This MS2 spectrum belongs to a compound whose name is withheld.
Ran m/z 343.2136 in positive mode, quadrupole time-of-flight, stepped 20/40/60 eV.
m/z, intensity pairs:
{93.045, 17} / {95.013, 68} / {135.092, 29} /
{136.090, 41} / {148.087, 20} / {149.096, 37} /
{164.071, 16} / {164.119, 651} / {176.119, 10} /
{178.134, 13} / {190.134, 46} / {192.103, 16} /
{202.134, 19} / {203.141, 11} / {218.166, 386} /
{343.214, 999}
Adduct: [M+H]+
Formula: C19H26N4O2
Smiles: Cc1cc(N2CCC(N(C)C(=O)c3ccco3)CC2)nc(C(C)C)n1
